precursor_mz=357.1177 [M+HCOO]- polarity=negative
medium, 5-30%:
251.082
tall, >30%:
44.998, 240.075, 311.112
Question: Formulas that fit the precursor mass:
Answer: C14H15F3N4O (-1.0 ppm), C11H22ClFN4OS (+2.6 ppm), C15H20O7 (-4.5 ppm); 23 CHNOPSFCl formulas within 5 ppm
Question: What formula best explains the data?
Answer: C14H15F3N4O
Question: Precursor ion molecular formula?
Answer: C15H16F3N4O3-
Question: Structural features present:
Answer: amide, benzene ring, pyrimidine, trifluoromethyl
Question: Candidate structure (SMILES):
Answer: C(=O)(CN(C)c1nc(C(F)(F)F)nc2ccccc12)NCC
Question: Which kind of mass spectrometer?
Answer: Orbitrap ID-X
Question: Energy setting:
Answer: NCE 20
